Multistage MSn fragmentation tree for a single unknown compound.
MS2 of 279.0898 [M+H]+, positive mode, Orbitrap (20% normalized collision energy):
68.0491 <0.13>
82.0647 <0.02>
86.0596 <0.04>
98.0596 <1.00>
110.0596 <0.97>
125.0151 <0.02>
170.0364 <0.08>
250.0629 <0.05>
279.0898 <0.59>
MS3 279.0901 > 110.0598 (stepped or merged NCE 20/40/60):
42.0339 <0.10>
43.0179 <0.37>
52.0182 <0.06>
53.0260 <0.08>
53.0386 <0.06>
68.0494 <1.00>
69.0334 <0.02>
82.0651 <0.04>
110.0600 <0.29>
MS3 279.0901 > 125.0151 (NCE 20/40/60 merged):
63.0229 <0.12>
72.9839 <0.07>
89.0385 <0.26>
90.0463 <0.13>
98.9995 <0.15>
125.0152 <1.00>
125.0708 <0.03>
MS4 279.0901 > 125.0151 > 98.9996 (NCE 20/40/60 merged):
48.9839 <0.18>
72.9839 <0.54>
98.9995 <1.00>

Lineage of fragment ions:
C14H16ClN2O2+ -(C8H8ClNO)-> C6H8NO+
C14H16ClN2O2+ -(C7H10N2O2)-> C7H6Cl+ -(C2H2)-> C5H4Cl+
FORMULA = C14H15ClN2O2
SMILES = Cc1noc(C)c1CNC(=O)Cc1cccc(Cl)c1
